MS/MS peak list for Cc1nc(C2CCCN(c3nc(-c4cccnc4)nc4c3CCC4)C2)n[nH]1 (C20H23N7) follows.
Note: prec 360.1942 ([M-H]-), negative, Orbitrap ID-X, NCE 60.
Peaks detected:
strong (>30%): 211.099 95.049 136.088
medium (5-30%): 209.084 121.053 121.064 96.056 148.088 107.061 66.035 132.057
weak (<5%): 108.056
